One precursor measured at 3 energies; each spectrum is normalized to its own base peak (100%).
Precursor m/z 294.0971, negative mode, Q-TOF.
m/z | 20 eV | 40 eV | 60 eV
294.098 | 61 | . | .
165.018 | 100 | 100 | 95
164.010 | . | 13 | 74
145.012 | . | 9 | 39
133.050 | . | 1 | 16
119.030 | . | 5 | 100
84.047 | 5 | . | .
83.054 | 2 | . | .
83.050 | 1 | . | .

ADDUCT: [M-H]-
FRAGMENTS: 165.018 C9H6FS-, 164.010 C9H5FS-, 145.012 C9H5S-
FORMULA: C15H18FNO2S
SMILES: c12c(F)cccc1sc(C(=O)NC(C)(C)CCO)c2C
NAME: 4-fluoro-N-(4-hydroxy-2-methylbutan-2-yl)-3-methyl-1-benzothiophene-2-carboxamide
